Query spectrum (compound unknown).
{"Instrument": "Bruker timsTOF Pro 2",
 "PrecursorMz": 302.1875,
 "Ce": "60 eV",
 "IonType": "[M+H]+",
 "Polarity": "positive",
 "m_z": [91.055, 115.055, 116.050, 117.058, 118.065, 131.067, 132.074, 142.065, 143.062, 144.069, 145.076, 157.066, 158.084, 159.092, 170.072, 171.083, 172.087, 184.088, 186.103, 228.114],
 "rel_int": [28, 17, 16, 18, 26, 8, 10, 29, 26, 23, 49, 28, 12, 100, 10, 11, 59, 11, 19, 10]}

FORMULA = C17H23N3O2
SMILES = N1(c2ncnc3ccc(C)cc23)CCOC(COC(C)C)C1
NAME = 6-methyl-4-{2-[(propan-2-yloxy)methyl]morpholin-4-yl}quinazoline
